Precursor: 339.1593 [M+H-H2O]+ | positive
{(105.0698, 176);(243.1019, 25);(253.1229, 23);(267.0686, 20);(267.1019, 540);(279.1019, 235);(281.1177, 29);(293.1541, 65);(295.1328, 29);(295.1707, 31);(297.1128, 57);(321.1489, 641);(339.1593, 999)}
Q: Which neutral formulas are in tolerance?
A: C13H26ClFN4O4 (-0.2 ppm), C21H24O5 (+0.6 ppm), C15H33O3PS2 (+4.8 ppm); 30 CHNOPSFCl formulas within 5 ppm
Q: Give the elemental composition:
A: C21H24O5
Q: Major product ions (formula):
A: 321.1489 C21H21O3+; 293.1541 C20H21O2+; 279.1019 C18H15O3+; 267.1019 C17H15O3+; 105.0698 C8H9+
Q: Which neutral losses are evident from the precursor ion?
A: H2O (water) to 321.1489; CH2O2 (formic acid (or H2O + CO)) to 293.1541
Q: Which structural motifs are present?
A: carboxylic acid; alcohol; methoxy; benzene ring
Q: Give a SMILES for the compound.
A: COc1cc(CCc2ccccc2)c(C(=O)O)c2c1CC(C(C)(C)O)O2
Q: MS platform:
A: Orbitrap ID-X
Q: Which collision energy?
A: NCE 20%
